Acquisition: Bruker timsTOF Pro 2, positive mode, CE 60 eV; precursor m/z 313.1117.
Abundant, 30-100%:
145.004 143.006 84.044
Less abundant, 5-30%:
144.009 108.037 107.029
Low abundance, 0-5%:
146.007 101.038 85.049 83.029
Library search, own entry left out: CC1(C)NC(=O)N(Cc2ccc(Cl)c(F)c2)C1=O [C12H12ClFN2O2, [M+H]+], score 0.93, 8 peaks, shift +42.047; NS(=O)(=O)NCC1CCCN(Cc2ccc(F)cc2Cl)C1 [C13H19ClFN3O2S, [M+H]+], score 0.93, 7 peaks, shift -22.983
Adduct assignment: [M+H]+
Mass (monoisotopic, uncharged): 312.1041
Which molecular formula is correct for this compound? C15H18ClFN2O2
Identify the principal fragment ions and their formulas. 84.044 C4H6NO+
Tentative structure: CC(C)(CNC(=O)C1CCC(=O)N1)c1c(F)cccc1Cl
Annotated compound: N-[2-(2-chloro-6-fluorophenyl)-2-methylpropyl]-5-oxopyrrolidine-2-carboxamide
